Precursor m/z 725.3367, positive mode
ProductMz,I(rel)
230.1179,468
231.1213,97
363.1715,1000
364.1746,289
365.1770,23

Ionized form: [2M+H]+
Empirical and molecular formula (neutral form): C19H23FN2O4
What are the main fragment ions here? 363.1715 C19H24FN2O4+, 230.1179 C14H16NO2+
What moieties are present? carboxylic acid, amide, benzene ring, pyrrolidine
Which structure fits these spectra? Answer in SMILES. O=C(Nc1cccc(C(=O)N2CCC(F)(C(=O)O)C2)c1)C1CCCCC1
MS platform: Bruker timsTOF Pro 2
CE: 40 eV
CCS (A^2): 263.2
